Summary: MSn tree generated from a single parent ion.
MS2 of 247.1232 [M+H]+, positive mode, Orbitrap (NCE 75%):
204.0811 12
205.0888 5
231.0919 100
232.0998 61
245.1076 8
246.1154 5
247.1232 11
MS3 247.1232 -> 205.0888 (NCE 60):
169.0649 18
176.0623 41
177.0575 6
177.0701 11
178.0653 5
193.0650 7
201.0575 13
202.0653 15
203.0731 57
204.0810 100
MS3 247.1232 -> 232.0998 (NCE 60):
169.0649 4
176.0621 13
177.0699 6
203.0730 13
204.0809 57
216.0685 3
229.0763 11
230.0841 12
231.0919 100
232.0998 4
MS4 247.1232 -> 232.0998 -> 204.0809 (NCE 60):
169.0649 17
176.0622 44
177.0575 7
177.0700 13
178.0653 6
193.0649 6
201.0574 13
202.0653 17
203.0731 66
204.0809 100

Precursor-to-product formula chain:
C17H15N2+ -(C2H4N)-> C15H11N+
C17H15N2+ -(CH3)-> C16H12N2+ -(CH2N)-> C15H10N+
formula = C17H14N2
class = Indoles and derivatives / Carbazoles
np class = Alkaloids > Tryptophan alkaloids
smiles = c1(C)c2cnccc2c(C)c2[nH]c3ccccc3c12
name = ellipticine
reported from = Ochrosia elliptica, Neisosperma acuminatum, Strychnos dinklagei, Ochrosia moorei, among others
